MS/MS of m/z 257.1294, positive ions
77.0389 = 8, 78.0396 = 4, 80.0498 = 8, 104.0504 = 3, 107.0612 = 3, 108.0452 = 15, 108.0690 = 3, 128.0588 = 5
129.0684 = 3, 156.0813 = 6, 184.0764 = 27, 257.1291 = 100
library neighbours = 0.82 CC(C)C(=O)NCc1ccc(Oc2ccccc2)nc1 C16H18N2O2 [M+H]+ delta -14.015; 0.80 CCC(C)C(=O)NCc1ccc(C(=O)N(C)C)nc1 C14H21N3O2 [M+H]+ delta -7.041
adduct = [M+H]+
formula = C15H16N2O2
name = N-[(6-phenoxypyridin-3-yl)methyl]propanamide
smiles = CCC(=O)NCc1ccc(Oc2ccccc2)nc1
instrument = Bruker timsTOF Pro 2
collision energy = 20/40/60 eV combined
ccs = 162.4
